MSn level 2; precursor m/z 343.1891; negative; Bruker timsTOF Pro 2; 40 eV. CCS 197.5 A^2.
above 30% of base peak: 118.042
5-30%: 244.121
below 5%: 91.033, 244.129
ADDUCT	[M-H]-
NEUTRAL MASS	344.1961
CANDIDATE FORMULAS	C17H24N6O2 (+0.9 ppm), C14H25FN6O3 (-2.4 ppm), C10H29N6O5P (+7.8 ppm); 37 CHNOPSFCl formulas within 10 ppm
FORMULA	C17H24N6O2
FRAGMENTS	244.121 C12H14N5O-, 118.042 C6H4N3-
SMILES	CC(C)(C)NC(=O)N1CCC(NC(=O)c2ccc3nncn3c2)CC1
